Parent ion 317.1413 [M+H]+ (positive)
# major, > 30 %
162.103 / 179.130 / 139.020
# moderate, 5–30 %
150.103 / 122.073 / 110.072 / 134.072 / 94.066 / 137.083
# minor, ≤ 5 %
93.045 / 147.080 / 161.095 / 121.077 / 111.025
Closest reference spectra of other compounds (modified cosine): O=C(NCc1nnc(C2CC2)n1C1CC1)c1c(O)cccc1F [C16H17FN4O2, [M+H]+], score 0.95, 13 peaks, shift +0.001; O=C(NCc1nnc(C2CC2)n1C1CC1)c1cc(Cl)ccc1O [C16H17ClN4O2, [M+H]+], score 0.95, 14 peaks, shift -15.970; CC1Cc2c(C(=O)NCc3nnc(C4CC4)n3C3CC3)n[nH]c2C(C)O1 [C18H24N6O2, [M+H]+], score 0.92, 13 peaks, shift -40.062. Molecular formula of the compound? C16H17FN4O2. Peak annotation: 139.020 C7H4FO2+. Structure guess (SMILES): O=C(NCc1nnc(C2CC2)n1C1CC1)c1ccc(F)cc1O. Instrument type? Bruker timsTOF Pro 2. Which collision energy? 40 eV. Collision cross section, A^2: 176.3.
